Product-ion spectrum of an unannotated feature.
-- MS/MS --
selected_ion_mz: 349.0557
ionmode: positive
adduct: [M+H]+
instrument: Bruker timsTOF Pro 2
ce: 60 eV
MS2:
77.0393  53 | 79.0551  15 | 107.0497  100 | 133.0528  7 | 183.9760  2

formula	C16H17BrN2O2
smiles	c1c(O)cccc1CN(C)C(C(N)=O)c1cccc(Br)c1
